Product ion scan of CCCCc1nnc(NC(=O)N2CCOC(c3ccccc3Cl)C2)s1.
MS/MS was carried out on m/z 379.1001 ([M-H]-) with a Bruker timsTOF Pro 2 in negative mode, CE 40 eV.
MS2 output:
peak_mz | 72.9867 | 84.0463 | 124.0509 | 125.0157 | 156.0597 | 166.0421 | 196.0541 | 264.0554
rel_int | 5 | 10 | 9 | 3 | 33 | 10 | 34 | 100
ann | - | C4H6NO- | - | C7H6Cl- | C6H10N3S- | C9H9ClN- | C10H11ClNO- | -
